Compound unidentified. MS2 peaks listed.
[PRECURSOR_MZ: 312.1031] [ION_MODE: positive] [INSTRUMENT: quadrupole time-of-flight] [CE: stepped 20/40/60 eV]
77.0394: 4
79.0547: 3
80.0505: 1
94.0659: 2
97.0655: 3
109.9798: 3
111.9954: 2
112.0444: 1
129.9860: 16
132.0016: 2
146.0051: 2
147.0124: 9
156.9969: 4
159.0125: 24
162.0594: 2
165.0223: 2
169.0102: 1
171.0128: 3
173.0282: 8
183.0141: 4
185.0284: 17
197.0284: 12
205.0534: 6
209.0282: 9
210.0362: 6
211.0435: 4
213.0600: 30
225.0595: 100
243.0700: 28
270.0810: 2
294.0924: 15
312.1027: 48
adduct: [M+H]+
neutral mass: 311.0949
precursor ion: C13H16ClFN5O+
fragments: 243.0700 C11H13ClFN2O+, 225.0595 C11H11ClFN2+, 213.0600 C10H11ClFN2+
formula: C13H15ClFN5O
smiles: OC1(Cn2ccnn2)CCCN(c2ncc(Cl)cc2F)C1
